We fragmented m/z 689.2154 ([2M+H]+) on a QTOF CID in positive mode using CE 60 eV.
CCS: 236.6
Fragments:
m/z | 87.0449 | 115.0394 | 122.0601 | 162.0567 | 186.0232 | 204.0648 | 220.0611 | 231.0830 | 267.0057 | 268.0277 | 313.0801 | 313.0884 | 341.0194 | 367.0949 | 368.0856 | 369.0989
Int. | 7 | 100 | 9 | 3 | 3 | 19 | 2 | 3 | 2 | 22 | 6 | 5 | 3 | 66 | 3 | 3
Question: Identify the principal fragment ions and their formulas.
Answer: 268.0277 C11H10NO5S+, 122.0601 C7H8NO+, 115.0394 C5H7O3+, 87.0449 C4H7O2+
Question: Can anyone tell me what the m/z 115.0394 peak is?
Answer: C5H7O3+
Question: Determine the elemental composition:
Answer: C14H20N2O6S
Question: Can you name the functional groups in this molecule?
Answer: ester, amide, methoxy, sulfonamide, benzene ring
Question: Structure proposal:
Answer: COC(=O)CCC(=O)Nc1cc(S(=O)(=O)N(C)C)ccc1OC
